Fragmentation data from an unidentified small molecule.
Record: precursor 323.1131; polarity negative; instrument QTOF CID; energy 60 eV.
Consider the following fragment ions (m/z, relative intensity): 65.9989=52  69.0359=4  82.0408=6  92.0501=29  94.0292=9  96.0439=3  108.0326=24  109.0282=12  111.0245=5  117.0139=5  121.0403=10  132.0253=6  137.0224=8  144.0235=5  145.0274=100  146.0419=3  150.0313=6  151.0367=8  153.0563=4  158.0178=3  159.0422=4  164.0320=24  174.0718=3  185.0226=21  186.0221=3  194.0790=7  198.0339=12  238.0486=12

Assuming [M-H]-, what neutral mass results? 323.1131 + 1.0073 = 324.1204 Da.
Taking C15H15F3N4O from the 54 candidates at 10 ppm (+1.8 ppm error, RDBE 9).
Fragment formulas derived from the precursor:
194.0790 C11H10F2N-, loss of C4H4FN3O
185.0226 C9H4F3O-, loss of C6H10N4
164.0320 C9H4F2N-, loss of C6H10FN3O
159.0422 C8H6F3-, loss of C7H8N4O
145.0274 C7H4F3-, loss of C8H10N4O
117.0139 C8H2F-, loss of C7H12F2N4O
94.0292 C5H4NO-, loss of C10H10F3N3
82.0408 C3H4N3-, loss of C12H10F3NO
69.0359 C4H5O-, loss of C11H9F3N4
Substructures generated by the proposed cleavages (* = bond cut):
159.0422 *Cc1ccc(C(F)(F)F)cc1
145.0274 *c1ccc(C(F)(F)F)cc1
94.0292 *CN(C(*)=O)C1CC1
82.0408 *c1n[nH]nc1C
Match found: C15H15F3N4O / Cc1n[nH]nc1C(=O)N(Cc1ccc(C(F)(F)F)cc1)C1CC1
